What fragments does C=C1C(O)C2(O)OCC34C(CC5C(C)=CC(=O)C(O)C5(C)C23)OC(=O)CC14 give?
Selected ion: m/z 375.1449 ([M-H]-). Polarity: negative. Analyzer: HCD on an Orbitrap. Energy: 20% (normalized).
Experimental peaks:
{"mz": [151.0760,283.1328,287.1279,301.1433,375.1438],
 "RelativeIntensity": [6,3,3,100,34],
 "ion": ["C9H11O2-","C18H19O3-","C17H19O4-","C18H21O4-","C20H23O7-"]}
